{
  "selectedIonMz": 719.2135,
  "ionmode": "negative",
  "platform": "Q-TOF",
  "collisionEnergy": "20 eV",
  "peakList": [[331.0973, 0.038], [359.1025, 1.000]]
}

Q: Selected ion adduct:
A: [2M-H]-
Q: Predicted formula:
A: C16H17ClN6O2
Q: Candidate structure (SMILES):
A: O=c1nc(C2CCCCN2Cc2cc(=O)n3cc(Cl)ccc3n2)[nH][nH]1
